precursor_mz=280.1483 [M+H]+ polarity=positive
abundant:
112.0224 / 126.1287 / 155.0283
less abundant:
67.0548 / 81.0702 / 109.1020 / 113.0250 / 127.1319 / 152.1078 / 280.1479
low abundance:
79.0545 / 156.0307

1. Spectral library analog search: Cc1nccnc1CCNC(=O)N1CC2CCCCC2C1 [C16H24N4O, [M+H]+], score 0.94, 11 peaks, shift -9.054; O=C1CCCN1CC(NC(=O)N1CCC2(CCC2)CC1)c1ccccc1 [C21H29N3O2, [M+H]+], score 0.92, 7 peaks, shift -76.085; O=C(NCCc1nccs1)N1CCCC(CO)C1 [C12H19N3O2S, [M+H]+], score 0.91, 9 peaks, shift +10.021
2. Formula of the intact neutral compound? C14H21N3OS
3. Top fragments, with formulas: 155.0283 C6H7N2OS+; 152.1078 C9H14NO+; 126.1287 C8H16N+; 112.0224 C5H6NS+; 81.0702 C6H9+
4. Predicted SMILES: CC(NC(=O)N1CCC2(CCC2)CC1)c1nccs1
5. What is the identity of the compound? N-[1-(1,3-thiazol-2-yl)ethyl]-7-azaspiro[3.5]nonane-7-carboxamide
6. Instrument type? Bruker timsTOF Pro 2
7. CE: 20/40/60 eV combined
8. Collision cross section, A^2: 166.9
